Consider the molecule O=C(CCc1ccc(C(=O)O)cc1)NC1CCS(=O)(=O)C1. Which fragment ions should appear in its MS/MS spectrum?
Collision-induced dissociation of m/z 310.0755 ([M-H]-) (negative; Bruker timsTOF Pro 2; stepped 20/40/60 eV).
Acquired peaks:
major: [148.0767 192.0666 310.0760]
moderate: [78.9867]
minor: [63.9638 117.0009 174.0925 266.0858]
